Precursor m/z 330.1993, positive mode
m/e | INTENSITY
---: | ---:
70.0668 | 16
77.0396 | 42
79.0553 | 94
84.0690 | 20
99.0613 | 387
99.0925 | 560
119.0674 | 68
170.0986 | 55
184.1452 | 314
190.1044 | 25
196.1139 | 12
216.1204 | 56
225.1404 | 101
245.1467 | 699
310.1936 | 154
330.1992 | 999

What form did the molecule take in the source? [M+H]+. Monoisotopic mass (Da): 329.1915. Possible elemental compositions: C9H25F2N9S (-0.4 ppm), C18H29ClFNO (-0.4 ppm), C16H25F2N3O2 (+1.6 ppm), C14H24F5N3 (+9.1 ppm); 25 CHNOPSFCl formulas within 10 ppm. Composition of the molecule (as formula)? C16H25F2N3O2. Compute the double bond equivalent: 5. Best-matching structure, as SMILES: C(C(=O)NC1CC1)N1CCN(C(=O)C2CCCC(F)(F)C2)CC1. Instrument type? Bruker timsTOF Pro 2. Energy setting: stepped 20/40/60 eV. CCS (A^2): 187.0.
